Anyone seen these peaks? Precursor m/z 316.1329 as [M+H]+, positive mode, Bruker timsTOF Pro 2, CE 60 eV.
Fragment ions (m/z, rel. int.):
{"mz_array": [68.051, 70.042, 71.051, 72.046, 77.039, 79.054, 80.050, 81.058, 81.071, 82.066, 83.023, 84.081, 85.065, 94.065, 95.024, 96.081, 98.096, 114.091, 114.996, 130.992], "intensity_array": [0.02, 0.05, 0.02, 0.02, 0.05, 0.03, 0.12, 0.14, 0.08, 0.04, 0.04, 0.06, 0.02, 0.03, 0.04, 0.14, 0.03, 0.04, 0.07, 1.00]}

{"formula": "C13H21N3O4S", "groups": "alcohol, sulfonamide, pyrrolidine, pyrazole", "smiles": "CC1CN(S(=O)(=O)c2cnn(C3CCOC3)c2)CC1CO", "name": "[(3S,4S)-4-methyl-1-{[1-(oxolan-3-yl)-1H-pyrazol-4-yl]sulfonyl}pyrrolidin-3-yl]methanol"}
